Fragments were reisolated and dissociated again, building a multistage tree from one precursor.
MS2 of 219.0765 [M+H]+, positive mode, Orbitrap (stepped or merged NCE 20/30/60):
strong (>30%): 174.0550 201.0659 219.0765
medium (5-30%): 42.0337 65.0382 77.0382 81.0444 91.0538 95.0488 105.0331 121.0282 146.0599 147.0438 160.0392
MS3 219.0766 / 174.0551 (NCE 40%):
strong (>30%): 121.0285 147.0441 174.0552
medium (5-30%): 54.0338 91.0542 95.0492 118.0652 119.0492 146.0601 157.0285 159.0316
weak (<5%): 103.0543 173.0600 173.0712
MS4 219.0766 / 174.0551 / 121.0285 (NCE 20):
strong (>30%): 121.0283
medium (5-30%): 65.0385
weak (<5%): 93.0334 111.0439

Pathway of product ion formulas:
C11H11N2O3+, minus CH3NO gives C10H8NO2+, minus C3H3N gives C7H5O2+
{"formula": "C11H10N2O3", "smiles": "c1(C(=O)O)ccccc1Oc1cnn(C)c1", "name": "2-[(1-methyl-1H-pyrazol-4-yl)oxy]benzoic acid"}
